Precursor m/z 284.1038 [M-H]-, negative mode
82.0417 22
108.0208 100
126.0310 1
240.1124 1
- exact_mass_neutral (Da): 285.1113
- Which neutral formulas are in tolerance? C15H15N3O3 (-0.9 ppm), C10H15F4N3O2 (+3.6 ppm), C13H12FN7 (-9.6 ppm); 28 CHNOPSFCl formulas within 10 ppm
- What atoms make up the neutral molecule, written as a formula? C15H15N3O3
- What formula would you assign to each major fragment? 108.0208 C4H2N3O-; 82.0417 C3H4N3-
- What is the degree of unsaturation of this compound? 10
- Substructure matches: carboxylic acid; amide; benzene ring; pyrazole
- What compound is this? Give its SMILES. O=C(O)c1n[nH]cc1NC(=O)C1CCCc2ccccc21
- Instrument: Bruker timsTOF Pro 2
- Collision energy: 40 eV
- Collision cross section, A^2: 169.6
